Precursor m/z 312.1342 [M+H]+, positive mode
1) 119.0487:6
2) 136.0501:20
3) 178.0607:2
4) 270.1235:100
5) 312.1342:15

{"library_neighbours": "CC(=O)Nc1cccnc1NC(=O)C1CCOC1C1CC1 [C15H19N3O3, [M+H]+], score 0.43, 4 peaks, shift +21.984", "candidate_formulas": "C17H17N3O3 (-0.2 ppm), C15H19F2N3S (+0.5 ppm), C13H21F3NO2P (+2.3 ppm), C10H17N9OS (-2.4 ppm), C14H18FN3O4 (-3.9 ppm); 18 CHNOPSFCl formulas within 5 ppm", "formula": "C17H17N3O3", "fragments": "270.1235 C15H16N3O2+; 136.0501 C6H6N3O+; 119.0487 C8H7O+", "groups": "amide, ketone, methoxy, benzene ring, pyrimidine", "name": "N-[7-(4-methoxyphenyl)-5-oxo-7,8-dihydro-6H-quinazolin-2-yl]acetamide", "smiles": "COc1ccc(C2CC(=O)c3cnc(NC(C)=O)nc3C2)cc1", "instrument": "Orbitrap ID-X", "collision_energy": "NCE 30"}
